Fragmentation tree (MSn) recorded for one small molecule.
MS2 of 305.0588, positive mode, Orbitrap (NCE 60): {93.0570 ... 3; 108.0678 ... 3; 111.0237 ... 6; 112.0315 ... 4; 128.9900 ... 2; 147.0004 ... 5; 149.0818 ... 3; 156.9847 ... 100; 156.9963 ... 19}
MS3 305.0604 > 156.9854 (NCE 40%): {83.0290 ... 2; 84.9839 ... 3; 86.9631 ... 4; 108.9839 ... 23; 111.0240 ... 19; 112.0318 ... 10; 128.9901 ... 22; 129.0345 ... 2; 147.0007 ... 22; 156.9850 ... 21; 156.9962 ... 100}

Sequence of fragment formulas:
C14H11ClFN4O+ -(C7H8N4)-> C7H3ClFO+
So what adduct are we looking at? [M+H]+
Chemical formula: C14H10ClFN4O
Write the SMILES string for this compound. Cc1ccn2c(NC(=O)c3cc(F)ccc3Cl)nnc2c1
